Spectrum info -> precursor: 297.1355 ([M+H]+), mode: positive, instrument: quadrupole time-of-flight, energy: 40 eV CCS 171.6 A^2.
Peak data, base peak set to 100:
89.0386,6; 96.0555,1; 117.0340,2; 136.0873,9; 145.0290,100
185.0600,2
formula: C16H16N4O2
smiles: Cc1nnc(CNC(=O)c2coc3ccccc23)n1C1CC1
